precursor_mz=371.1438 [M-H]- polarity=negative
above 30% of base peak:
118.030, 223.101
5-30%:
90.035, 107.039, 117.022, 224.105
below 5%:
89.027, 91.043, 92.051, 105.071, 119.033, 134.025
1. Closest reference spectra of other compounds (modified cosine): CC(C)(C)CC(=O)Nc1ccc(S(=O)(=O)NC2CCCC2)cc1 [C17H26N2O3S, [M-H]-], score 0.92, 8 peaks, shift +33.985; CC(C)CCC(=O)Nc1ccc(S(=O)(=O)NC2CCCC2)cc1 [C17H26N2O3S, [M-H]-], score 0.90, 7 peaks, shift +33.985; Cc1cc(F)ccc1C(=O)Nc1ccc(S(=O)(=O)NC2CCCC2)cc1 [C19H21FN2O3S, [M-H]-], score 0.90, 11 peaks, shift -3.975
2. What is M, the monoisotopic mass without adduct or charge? 372.1508
3. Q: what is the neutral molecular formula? C20H24N2O3S
4. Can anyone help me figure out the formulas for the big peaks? 223.101 C15H13NO-; 118.030 C7H4NO-; 117.022 C7H3NO-; 92.051 C6H6N-; 91.043 C6H5N-; 90.035 C6H4N-
5. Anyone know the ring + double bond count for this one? 10
6. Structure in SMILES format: Cc1ccc(C)c(C(=O)Nc2ccc(S(=O)(=O)NC3CCCC3)cc2)c1
7. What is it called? N-[4-(cyclopentylsulfamoyl)phenyl]-2,5-dimethylbenzamide
8. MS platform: Bruker timsTOF Pro 2
9. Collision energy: 60 eV
10. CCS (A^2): 199.2
